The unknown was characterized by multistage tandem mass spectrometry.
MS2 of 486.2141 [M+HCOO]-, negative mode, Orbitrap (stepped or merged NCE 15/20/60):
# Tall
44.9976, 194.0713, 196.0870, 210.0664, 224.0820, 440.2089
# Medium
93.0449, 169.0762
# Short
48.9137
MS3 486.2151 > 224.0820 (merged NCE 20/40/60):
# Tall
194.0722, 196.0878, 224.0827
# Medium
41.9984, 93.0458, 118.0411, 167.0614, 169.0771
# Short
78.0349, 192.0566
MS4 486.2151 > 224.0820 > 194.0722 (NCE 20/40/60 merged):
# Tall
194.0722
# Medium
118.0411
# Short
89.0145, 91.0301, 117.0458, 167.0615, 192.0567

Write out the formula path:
C27H28N5O4- -(C14H18N2O3)-> C13H10N3O- -(CH2O)-> C12H8N3-
Give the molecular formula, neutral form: C26H27N5O2. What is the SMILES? O=C(Cn1c(=O)n(-c2ccccc2)c2ncccc21)NC1CCN(Cc2ccccc2)CC1. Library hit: N-(1-BENZYLPIPERIDIN-4-YL)-2-{2-OXO-3-PHENYL-1H,2H,3H-IMIDAZO[4,5-B]PYRIDIN-1-YL}ACETAMIDE.
